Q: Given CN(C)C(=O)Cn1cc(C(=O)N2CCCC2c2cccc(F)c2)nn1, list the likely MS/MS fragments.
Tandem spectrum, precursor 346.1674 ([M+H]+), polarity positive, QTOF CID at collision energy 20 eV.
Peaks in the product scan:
+ <5%: m/z 217.114 / 125.072 / 113.072 / 318.162 / 229.098 / 216.083 / 225.102
++ 5-30%: m/z 86.061 [C4H8NO+] / 166.103 [C10H13FN+] / 346.168 [C17H21FN5O2+] / 205.114 / 149.077 [C10H10F+] / 127.087
+++ >30%: m/z 153.066 / 249.104 / 245.109
